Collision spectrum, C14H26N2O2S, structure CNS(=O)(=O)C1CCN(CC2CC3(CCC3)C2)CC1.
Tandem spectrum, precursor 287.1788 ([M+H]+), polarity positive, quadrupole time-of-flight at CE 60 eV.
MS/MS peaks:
mass/charge, I
65.038, 0.26
67.054, 1.00
77.039, 0.26
79.054, 0.76
81.070, 0.52
82.064, 0.19
84.081, 0.19
91.051, 0.03
91.055, 0.07
91.058, 0.03
92.057, 0.04
94.076, 0.04
96.081, 0.06
98.097, 0.18
105.070, 0.08
164.142, 0.03
